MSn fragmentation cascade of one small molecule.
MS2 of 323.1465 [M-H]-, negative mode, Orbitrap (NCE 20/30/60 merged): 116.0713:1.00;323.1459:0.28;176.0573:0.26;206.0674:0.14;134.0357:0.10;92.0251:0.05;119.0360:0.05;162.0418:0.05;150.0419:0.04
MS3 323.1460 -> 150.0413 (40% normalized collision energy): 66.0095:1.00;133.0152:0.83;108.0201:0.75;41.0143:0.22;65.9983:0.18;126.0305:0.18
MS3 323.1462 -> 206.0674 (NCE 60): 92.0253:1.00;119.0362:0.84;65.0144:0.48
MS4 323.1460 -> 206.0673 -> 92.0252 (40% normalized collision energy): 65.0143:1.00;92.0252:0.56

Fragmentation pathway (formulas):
C13H19N6O4- -(C8H15NO3)-> C5H4N5O-
C13H19N6O4- -(C5H11NO2)-> C8H8N5O2-
1. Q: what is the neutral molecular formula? C13H20N6O4
2. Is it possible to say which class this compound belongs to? Organic acids and derivatives > Carboxylic acids and derivatives > Amino acids, peptides, and analogues
3. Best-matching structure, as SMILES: CC(C)C(N)C(=O)OCCOCn1cnc2c(=O)nc(N)[nH]c21
4. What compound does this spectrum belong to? Valacyclovir
